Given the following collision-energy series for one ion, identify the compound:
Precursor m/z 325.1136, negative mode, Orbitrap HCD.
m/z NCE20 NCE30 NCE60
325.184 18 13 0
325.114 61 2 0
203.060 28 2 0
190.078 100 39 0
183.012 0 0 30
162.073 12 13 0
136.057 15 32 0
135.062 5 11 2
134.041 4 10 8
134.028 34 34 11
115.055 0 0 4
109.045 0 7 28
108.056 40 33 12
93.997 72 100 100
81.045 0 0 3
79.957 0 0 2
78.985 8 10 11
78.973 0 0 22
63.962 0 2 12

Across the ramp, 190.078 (C10H9FN3-) is the base peak at the low end and 93.997 (CH4NO2S-) at the high end.
ADDUCT	[M-H]-
FRAGMENTS	203.060 C6H11N4O2S-, 190.078 C10H9FN3-, 134.028 C4H8NO2S-, 109.045 C7H6F-, 108.056 C5H6N3-, 93.997 CH4NO2S-, 78.985 CH3O2S-, 78.973 HNO2S-
FORMULA	C14H19FN4O2S
SMILES	Cc1cc(F)ccc1Cn1cc(C(C)(C)NS(C)(=O)=O)nn1
